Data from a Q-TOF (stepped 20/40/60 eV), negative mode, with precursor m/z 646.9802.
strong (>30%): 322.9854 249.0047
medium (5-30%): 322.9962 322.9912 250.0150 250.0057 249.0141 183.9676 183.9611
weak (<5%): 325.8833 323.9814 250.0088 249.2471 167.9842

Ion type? [2M-H]-
Top-ranked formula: C11H8ClF3N2O2S
Formula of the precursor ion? C22H15Cl2F6N4O4S2-
Structure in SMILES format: O=C(CSc1nc2cc(Cl)ccc2o1)NCC(F)(F)F
Title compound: 2-[(5-chloro-1,3-benzoxazol-2-yl)sulfanyl]-N-(2,2,2-trifluoroethyl)acetamide
